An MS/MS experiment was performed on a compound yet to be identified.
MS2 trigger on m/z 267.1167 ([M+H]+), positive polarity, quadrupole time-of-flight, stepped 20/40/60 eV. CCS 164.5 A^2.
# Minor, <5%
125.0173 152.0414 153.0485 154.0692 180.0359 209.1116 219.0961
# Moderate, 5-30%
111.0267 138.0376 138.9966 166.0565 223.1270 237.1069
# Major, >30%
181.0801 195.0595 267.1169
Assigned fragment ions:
237.1069 C12H17N2OS+; 223.1270 C12H19N2S+; 209.1116 C11H17N2S+; 195.0595 C9H11N2OS+; 181.0801 C9H13N2S+; 166.0565 C8H10N2S+; 138.9966 C5H3N2OS+; 138.0376 C7H8NS+
Formula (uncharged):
C13H18N2O2S
Groups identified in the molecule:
amide, thiazole
Putative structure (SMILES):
CC1(C)CCc2sc(NC(=O)C3(C)COC3)nc21
